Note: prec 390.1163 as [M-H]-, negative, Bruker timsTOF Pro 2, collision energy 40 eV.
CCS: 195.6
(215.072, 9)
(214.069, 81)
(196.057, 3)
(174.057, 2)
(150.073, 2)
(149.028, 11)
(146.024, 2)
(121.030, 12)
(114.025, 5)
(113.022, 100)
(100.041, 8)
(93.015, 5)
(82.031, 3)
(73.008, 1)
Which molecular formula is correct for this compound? C20H19F2NO5
Formula, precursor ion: C20H18F2NO5-
Which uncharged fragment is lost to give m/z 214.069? C10H8O3
Compound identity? 3-{N-[(2,3-difluorophenyl)methyl]-2-(2,3-dihydro-1,4-benzodioxin-6-yl)acetamido}propanoic acid
Q: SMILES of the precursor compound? O=C(O)CCN(Cc1cccc(F)c1F)C(=O)Cc1ccc2c(c1)OCCO2
